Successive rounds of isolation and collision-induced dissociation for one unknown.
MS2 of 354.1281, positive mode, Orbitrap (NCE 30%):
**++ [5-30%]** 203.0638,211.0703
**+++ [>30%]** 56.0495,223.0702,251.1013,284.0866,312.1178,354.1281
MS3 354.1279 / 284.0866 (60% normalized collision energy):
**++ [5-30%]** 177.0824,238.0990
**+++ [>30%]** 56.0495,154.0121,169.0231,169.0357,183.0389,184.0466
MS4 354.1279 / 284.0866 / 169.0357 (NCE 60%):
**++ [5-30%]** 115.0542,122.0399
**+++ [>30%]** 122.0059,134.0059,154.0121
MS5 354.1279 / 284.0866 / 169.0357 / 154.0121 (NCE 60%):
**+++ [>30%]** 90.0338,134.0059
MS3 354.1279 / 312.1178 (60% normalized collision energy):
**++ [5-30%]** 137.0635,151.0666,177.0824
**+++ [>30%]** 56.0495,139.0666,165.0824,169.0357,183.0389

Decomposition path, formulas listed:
C16H21FN3O3S+, minus C4H6O gives C12H15FN3O2S+, minus C4H7N2O2 gives C8H8FNS+, minus CH3 gives C7H5FNS+
C16H21FN3O3S+, minus C2H2O gives C14H19FN3O2S+
adduct	[M+H]+
formula	C16H20FN3O3S
smiles	CC(=O)NCC1CN(c2ccc(N3CCSCC3)c(F)c2)C(=O)O1
name	Sutezolid
